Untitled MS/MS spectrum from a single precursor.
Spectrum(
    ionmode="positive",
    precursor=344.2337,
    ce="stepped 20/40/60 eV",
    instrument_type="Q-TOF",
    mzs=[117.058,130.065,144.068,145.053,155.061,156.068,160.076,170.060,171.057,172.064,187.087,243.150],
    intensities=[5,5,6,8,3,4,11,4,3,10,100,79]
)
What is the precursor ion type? [M+H]+
Provide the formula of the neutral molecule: C20H29N3O2
Substructures: alcohol; methoxy; secondary amine; benzene ring; pyrazole
Connectivity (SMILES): COc1cccc(-c2nn(C(C)(C)C)cc2CNC2CCC(O)C2)c1
